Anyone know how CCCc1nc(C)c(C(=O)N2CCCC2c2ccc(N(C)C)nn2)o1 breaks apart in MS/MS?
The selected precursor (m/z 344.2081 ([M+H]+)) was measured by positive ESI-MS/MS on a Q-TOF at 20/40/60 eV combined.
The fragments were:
| mz | Abundance % | assignment |
| ----- | ----- | ----- |
| 106.0654 | 6 | C7H8N+ |
| 131.0614 | 8 | C8H7N2+ |
| 132.0685 | 11 | C8H8N2+ |
| 132.0814 | 4 |  |
| 133.0776 | 17 | C8H9N2+ |
| 160.0875 | 7 | C9H10N3+ |
| 161.0953 | 20 |  |
| 174.1032 | 7 | C10H12N3+ |
| 176.1190 | 100 | C10H14N3+ |
| 219.1246 | 14 | C11H15N4O+ |
| 344.2088 | 87 | C18H26N5O2+ |
CCS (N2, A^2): 189.6
